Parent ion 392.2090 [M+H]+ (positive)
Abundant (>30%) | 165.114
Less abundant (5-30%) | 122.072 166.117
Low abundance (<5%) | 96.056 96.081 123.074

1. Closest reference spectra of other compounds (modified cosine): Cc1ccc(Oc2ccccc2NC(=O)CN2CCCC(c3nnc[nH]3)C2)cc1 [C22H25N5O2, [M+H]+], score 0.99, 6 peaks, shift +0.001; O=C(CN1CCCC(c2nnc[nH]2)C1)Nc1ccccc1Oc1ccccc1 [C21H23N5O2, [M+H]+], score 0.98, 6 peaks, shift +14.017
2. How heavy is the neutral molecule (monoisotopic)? 391.2008
3. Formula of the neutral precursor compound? C22H25N5O2
4. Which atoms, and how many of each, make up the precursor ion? C22H26N5O2+
5. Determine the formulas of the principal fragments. 165.114 C8H13N4+, 122.072 C6H8N3+
6. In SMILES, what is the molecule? Cc1cccc(Oc2ccc(NC(=O)CN3CCCC(c4nnc[nH]4)C3)cc2)c1
7. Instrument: Bruker timsTOF Pro 2
8. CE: 40 eV
9. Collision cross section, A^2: 209.3
